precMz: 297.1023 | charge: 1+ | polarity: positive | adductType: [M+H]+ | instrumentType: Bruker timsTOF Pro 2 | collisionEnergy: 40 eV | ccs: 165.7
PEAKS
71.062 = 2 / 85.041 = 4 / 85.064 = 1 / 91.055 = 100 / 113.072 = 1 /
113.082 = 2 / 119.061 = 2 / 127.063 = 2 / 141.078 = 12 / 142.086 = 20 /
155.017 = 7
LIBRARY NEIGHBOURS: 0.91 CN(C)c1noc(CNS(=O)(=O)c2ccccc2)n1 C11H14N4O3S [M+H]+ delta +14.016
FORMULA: C12H16N4O3S
SMILES: Cc1ccc(S(=O)(=O)NCc2nc(N(C)C)no2)cc1
